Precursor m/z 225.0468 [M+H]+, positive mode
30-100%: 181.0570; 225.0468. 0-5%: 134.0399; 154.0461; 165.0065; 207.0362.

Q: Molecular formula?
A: C10H6F2N2O2
Q: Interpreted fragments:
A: 181.0570 C9H7F2N2+
Q: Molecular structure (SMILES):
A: O=C(O)c1cn[nH]c1-c1c(F)cccc1F
Q: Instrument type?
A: Orbitrap ID-X
Q: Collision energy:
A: 20% (normalized)
